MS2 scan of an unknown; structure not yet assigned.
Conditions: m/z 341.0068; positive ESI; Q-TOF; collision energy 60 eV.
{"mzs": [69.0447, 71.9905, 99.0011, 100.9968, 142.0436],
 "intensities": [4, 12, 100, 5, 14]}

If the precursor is [M+H]+, then M = 341.0068 - 1.0073 = 339.9995 Da.
The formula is C12H13BrN4OS (+0.5 ppm, RDBE 8).
Annotated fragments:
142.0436 C5H8N3S+, loss of C7H6BrNO
99.0011 C3H3N2S+, loss of C9H11BrN2O
69.0447 C3H5N2+, loss of C9H9BrN2OS
Fragments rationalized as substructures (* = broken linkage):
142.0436 *CN(C)c1nnc(C)s1
99.0011 *c1nnc(C)s1
Output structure Cc1nnc(N(C)CC(=O)Nc2ccccc2Br)s1, formula C12H13BrN4OS.
